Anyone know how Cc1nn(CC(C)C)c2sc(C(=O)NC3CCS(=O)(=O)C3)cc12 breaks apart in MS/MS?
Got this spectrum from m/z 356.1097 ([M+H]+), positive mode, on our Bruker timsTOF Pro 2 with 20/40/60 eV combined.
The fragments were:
mass/charge = 95.990, 105.045, 106.053, 110.006, 112.022, 137.017, 139.033, 165.012, 167.010, 208.054, 300.047, 302.045, 356.110
rel_int = 3, 8, 15, 2, 3, 5, 17, 62, 4, 2, 17, 2, 100
ion = -, -, -, -, -, C6H5N2S+, C6H7N2S+, C7H5N2OS+, -, C9H10N3OS+, C11H14N3O3S2+, -, C15H22N3O3S2+
Ion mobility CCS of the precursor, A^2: 190.6
